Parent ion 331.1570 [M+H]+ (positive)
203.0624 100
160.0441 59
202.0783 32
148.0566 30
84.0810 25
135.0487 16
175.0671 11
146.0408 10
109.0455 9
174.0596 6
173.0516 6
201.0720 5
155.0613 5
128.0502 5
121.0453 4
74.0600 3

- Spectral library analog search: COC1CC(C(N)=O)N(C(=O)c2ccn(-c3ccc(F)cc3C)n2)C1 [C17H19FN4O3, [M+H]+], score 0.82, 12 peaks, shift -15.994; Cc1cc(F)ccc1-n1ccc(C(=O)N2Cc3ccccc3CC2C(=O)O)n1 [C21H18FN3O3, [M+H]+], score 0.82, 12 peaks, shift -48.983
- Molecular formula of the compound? C17H19FN4O2
- Peak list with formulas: 203.0624 C11H8FN2O+; 202.0783 C11H9FN3+; 175.0671 C10H8FN2+; 174.0596 C10H7FN2+; 160.0441 C9H5FN2+; 146.0408 C9H5FN+; 109.0455 C7H6F+; 84.0810 C5H10N+
- Which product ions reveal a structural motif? 109.0455 = fluorobenzyl
- Tentative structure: CC1C(=O)NCCCN1C(=O)c1ccn(-c2ccc(F)cc2C)n1
- MS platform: Bruker timsTOF Pro 2
- CE: 60 eV
- Collision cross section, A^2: 178.9
